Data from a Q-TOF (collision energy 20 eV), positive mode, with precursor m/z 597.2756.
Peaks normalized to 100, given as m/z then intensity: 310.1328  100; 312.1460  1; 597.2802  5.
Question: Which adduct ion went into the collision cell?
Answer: [2M+Na]+
Question: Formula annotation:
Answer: C16H18FN3O
Question: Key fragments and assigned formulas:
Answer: 310.1328 C16H18FN3NaO+
